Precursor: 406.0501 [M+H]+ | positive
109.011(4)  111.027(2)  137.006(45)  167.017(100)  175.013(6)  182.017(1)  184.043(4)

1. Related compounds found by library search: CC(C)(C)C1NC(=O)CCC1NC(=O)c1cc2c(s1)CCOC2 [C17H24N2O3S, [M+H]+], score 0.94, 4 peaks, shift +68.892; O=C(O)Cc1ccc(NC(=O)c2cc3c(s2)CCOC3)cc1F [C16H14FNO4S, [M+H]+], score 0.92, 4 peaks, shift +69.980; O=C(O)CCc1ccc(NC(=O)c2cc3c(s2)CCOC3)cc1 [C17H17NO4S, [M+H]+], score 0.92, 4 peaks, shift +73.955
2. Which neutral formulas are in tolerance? C20H8F5NO3 (+1.0 ppm), C12H18ClF6NOS2 (+1.4 ppm), C10H21Cl2F3N3O2PS (+1.7 ppm), C17H15ClF3NO3S (+3.7 ppm), C14H16FN3O6S2 (-9.0 ppm); 227 CHNOPSFCl formulas within 10 ppm
3. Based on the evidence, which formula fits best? C17H15ClF3NO3S
4. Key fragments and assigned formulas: 184.043 C8H10NO2S+, 175.013 C8H6ClF2+, 137.006 C7H5OS+
5. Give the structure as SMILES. c12sc(C(=O)NC(CO)c3ccc(Cl)cc3C(F)(F)F)cc1COCC2
6. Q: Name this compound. N-{1-[4-chloro-2-(trifluoromethyl)phenyl]-2-hydroxyethyl}-4H,6H,7H-thieno[3,2-c]pyran-2-carboxamide
7. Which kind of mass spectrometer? Bruker timsTOF Pro 2
8. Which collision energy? 40 eV
9. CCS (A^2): 190.8
